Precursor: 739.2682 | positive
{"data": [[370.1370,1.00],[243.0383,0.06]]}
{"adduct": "[2M+H]+", "formula": "C17H18F3N3O3", "fragments": "370.1370 C17H19F3N3O3+", "instrument": "Bruker timsTOF Pro 2", "collision_energy": "60 eV", "ccs": "253.9"}
